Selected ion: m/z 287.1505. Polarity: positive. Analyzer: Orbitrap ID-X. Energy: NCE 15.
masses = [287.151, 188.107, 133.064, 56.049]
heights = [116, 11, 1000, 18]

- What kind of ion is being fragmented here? [M+H]+
- Best-fit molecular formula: C15H18N4O2
- Formula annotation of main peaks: 133.064 C9H9O+
- Resolved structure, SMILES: Cc1ccc(C)c(C(=O)N2CC(n3cc(CO)nn3)C2)c1
